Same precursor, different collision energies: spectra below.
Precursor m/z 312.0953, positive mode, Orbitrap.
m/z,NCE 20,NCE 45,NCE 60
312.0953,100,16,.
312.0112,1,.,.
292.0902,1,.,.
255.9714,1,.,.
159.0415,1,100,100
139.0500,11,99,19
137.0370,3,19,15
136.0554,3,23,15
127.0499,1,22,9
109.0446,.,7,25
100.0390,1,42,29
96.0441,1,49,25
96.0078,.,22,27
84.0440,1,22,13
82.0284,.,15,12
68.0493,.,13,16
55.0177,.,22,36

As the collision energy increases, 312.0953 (C14H13F3N3O2+) gives way to 159.0415 (C8H6F3+) as the dominant ion.
Adduct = [M+H]+
Formula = C14H12F3N3O2
Name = 2-METHOXY-N-{[2-(TRIFLUOROMETHYL)PHENYL]METHYL}PYRIMIDINE-5-CARBOXAMIDE
Smiles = COc1ncc(C(=O)NCc2ccccc2C(F)(F)F)cn1
